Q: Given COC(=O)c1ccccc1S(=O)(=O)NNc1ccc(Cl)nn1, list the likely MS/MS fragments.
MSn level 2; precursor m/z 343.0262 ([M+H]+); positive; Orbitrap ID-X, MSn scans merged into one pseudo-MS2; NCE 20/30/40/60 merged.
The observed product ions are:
199.006 318
183.011 551
151.993 373
144.020 385
143.012 999
135.044 317
79.029 297
52.018 370
